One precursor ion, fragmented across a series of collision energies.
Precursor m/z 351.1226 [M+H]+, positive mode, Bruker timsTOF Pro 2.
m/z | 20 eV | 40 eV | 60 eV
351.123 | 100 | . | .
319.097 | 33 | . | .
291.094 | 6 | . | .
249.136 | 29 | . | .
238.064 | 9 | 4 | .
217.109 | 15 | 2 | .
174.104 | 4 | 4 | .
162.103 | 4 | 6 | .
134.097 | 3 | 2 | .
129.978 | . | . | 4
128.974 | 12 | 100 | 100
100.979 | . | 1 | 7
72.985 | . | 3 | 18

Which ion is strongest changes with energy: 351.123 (C16H20ClN4O3+) at the low end, 128.974 (C5H2ClO2+) at the high end.
Question: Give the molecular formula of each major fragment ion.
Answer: 319.097 C15H16ClN4O2+; 249.136 C12H17N4O2+; 128.974 C5H2ClO2+; 72.985 C3H2Cl+
Question: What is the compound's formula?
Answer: C16H19ClN4O3
Question: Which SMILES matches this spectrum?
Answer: COCc1n[nH]c(C2CN(C(=O)c3ccc(Cl)o3)CC2C2CC2)n1
